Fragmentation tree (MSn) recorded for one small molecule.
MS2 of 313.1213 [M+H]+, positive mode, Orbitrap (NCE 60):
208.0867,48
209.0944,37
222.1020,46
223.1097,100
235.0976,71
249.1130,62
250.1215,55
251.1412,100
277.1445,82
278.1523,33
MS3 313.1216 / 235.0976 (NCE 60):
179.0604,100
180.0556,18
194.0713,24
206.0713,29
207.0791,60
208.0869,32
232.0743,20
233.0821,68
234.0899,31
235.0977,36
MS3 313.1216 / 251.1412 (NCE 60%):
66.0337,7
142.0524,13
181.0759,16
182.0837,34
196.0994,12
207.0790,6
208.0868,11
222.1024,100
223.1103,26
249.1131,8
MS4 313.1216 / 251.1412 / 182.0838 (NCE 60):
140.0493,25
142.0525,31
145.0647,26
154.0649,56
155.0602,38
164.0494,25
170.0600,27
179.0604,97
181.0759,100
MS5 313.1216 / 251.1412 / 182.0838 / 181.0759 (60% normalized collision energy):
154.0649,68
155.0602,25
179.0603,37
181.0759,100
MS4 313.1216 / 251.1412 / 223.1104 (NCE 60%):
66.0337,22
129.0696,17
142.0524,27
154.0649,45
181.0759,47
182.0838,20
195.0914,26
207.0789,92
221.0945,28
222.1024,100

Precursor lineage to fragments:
C17H18ClN4+, minus C3H7Cl gives C14H11N4+
1. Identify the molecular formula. C17H17ClN4
2. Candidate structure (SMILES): Cc1cc(N2CCCC2)n2ncc(-c3ccccc3Cl)c2n1
3. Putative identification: 3-(2-Chlorophenyl)-5-methyl-7-(pyrrolidin-1-yl)pyrazolo)1,5-a(pyrimidine
